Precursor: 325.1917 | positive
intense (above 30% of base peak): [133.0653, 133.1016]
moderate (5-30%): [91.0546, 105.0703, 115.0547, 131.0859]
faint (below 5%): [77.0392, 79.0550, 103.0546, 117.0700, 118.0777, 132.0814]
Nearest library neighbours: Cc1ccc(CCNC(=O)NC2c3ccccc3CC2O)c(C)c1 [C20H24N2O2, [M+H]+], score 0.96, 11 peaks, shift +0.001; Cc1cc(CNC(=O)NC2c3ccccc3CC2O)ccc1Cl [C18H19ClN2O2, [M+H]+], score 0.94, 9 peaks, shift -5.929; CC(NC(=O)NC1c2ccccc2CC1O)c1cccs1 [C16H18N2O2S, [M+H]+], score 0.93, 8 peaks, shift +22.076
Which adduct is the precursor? [M+H]+
Molecular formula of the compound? C20H24N2O2
Loss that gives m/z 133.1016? C10H12N2O2
Enter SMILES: Cc1cc(C)cc(CCNC(=O)NC2c3ccccc3CC2O)c1
Instrument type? Bruker timsTOF Pro 2
Which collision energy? 40 eV
CCS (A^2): 260.6
